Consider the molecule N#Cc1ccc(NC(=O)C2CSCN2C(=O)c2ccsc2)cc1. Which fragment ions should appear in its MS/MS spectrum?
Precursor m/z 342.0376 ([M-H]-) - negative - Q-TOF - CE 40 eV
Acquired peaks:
tall (above 30% of base peak): 117.0453 [C7H5N2-]. medium (5-30%): 165.9965 [C7H4NO2S-] 84.9752 [C3HOS-]. short (below 5%): 227.0286 [C12H7N2OS-] 203.0281 [C10H7N2OS-] 177.9969 [C8H4NO2S-] 152.0172 [C7H6NOS-] 82.9960 [C4H3S-].
